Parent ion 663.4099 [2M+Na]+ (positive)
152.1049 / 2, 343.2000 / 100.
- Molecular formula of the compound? C18H28N2O3
- Structure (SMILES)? COC1CCN(C(=O)NCCc2cc(C)c(O)c(C)c2)C(C)C1
- MS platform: Bruker timsTOF Pro 2
- Which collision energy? 40 eV
- Collision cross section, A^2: 250.2
